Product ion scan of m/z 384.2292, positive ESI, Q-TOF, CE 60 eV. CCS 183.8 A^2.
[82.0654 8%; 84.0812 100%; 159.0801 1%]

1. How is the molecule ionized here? [M+H]+
2. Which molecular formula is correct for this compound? C22H29N3O3
3. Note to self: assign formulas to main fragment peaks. 84.0812 C5H10N+; 82.0654 C5H8N+
4. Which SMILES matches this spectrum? CCc1oc2ccccc2c1CC(=O)N1CCN(C(=O)C2CCCN2C)CC1
